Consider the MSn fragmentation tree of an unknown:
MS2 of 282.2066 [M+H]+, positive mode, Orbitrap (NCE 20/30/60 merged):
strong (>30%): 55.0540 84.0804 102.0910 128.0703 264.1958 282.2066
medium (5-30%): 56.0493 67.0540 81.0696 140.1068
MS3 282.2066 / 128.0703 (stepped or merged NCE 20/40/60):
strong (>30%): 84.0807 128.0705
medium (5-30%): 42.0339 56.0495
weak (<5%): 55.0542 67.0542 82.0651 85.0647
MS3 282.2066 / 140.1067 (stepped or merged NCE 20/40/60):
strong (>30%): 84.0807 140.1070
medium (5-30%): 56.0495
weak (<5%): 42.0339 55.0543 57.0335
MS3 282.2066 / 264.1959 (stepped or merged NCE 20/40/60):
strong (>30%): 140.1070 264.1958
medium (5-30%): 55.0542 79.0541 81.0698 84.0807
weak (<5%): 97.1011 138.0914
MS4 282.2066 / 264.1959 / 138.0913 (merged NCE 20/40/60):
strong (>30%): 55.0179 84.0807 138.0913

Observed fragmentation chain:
C16H28NO3+, minus C10H18O gives C6H10NO2+
C16H28NO3+, minus C8H14O2 gives C8H14NO+
C16H28NO3+, minus H2O gives C16H26NO2+, minus C8H14O gives C8H12NO+
Question: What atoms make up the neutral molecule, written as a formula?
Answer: C16H27NO3
Question: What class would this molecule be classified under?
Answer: N-acylpyrrolidines
Question: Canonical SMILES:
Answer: CC=CCCCCC(=O)C(C)C(=O)N1CCCC1CO
Question: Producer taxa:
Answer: Penicillium citrinum
